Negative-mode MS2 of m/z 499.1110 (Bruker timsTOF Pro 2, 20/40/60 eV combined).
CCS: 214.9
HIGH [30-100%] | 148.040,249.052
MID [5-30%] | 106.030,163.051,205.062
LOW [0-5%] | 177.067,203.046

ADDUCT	[2M-H]-
NEUTRAL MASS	250.0590
FORMULA	C11H10N2O5
GROUPS	carboxylic acid; amide; lactam; benzene ring
SMILES	c1c(C(=O)NCC(=O)O)ccc2c1NC(=O)CO2
